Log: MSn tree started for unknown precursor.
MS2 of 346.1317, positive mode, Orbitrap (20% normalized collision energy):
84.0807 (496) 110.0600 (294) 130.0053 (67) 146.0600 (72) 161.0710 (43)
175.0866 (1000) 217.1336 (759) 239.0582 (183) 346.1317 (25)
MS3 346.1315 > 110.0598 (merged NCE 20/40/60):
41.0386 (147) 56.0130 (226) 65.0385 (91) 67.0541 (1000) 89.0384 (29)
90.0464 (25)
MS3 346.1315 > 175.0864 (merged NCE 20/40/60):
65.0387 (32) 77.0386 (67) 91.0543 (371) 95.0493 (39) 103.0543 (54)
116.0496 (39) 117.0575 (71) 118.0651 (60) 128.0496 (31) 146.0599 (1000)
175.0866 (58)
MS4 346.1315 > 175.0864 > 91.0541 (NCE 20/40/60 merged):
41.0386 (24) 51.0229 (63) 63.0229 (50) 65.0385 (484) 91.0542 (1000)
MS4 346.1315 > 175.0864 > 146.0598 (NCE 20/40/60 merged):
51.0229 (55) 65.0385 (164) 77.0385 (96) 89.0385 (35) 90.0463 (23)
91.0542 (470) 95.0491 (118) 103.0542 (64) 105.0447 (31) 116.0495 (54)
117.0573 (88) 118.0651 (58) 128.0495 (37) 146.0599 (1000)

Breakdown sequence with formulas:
C18H21ClN3O2+ -(C12H13ClN2O)-> C6H8NO+
C18H21ClN3O2+ -(C8H10ClNO)-> C10H11N2O+ -(C3H4N2O)-> C7H7+
C18H21ClN3O2+ -(C8H10ClNO)-> C10H11N2O+ -(CH3N)-> C9H8NO+
{"adduct": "[M+H]+", "formula": "C18H20ClN3O2", "smiles": "Cc1cccc(NC(=O)N2CCC(Oc3ccc(Cl)cn3)CC2)c1"}
